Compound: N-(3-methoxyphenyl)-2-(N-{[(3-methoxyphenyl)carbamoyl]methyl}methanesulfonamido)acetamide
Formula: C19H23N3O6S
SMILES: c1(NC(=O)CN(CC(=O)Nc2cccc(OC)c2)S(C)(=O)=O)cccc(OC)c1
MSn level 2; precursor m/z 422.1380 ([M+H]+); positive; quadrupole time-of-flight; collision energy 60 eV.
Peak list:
intense [>30%]	136.076 [C8H10NO+]
moderate [5-30%]	106.066 [C7H8N+] 162.056 [C9H8NO2+] 163.087 [C9H11N2O+] 121.066 93.058 [C6H7N+]
faint [<5%]	91.055 [C7H7+] 176.071 [C10H10NO2+] 148.070 118.065 [C8H8N+] 146.061 [C9H8NO+] 124.076 [C7H10NO+]
CCS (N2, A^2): 203.2
